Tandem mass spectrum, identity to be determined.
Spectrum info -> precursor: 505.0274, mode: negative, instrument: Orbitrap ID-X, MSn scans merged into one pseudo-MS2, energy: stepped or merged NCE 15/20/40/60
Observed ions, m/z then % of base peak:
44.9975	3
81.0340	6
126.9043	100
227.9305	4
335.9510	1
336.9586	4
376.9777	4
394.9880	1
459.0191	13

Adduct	[M+HCOO]-
Precursor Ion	C21H18IN2O5-
Formula	C20H17IN2O3
Rdbe	13
Smiles	COc1ccc(N2C(=O)c3cc(I)ccc3NC2c2ccc(C)o2)cc1
